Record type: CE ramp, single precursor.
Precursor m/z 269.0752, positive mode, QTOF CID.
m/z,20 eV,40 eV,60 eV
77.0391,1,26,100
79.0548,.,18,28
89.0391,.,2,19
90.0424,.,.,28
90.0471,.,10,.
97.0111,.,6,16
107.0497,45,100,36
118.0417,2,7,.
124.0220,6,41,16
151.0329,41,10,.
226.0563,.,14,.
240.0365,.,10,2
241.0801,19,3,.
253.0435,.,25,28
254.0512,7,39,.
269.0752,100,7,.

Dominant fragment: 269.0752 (C15H13N2OS+) at low energy, 77.0391 (C6H5+) at high energy.
Which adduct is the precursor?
[M+H-CH3OH]+
Assign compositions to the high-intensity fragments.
254.0512 C14H10N2OS+, 253.0435 C14H9N2OS+, 241.0801 C14H13N2S+, 240.0365 C13H8N2OS+, 226.0563 C13H10N2S+, 151.0329 C7H7N2S+, 124.0220 C6H6NS+, 107.0497 C7H7O+
MolecularFormula:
C16H16N2O2S
Compound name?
N-(3-cyano-5-ethylthiophen-2-yl)-2-methoxy-2-phenylacetamide
Give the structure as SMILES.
CCc1cc(C#N)c(NC(=O)C(OC)c2ccccc2)s1
